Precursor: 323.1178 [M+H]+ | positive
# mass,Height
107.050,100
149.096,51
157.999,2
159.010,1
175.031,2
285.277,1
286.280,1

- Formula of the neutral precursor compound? C14H18N4O3S
- Assign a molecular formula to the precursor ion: C14H19N4O3S+
- Which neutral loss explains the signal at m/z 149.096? C4H6N4O2S
- What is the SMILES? CC(C)Oc1ccc(CNC(=O)CSc2n[nH]c(=O)[nH]2)cc1
- Instrument: Bruker timsTOF Pro 2
- Which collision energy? 20 eV
- CCS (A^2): 187.7
